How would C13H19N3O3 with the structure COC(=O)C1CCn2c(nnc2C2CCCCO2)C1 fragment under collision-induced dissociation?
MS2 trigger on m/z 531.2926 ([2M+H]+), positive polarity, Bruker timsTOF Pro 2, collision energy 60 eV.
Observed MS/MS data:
Product m/z: 266.151, 182.094, 248.141, 122.072
RA: 1.00, 0.19, 0.07, 0.03
label: C13H20N3O3+, C8H12N3O2+, C13H18N3O2+, C6H8N3+
Collision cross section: 238.1
